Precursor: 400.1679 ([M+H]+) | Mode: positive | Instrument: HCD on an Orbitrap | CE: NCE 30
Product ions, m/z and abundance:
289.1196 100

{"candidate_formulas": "C22H18FN7 (-0.4 ppm), C13H26F5N3O3S (-2.2 ppm), C17H26F4NO3P (+5.0 ppm); 59 CHNOPSFCl formulas within 5 ppm", "formula": "C22H18FN7", "groups": "aniline nitrogen; benzene ring; pyridine; imidazole; aryl fluoride", "smiles": "Cc1cccc(-c2[nH]c(CNc3ccccc3F)nc2-c2ccc3ncnn3c2)n1", "name": "vactosertib"}
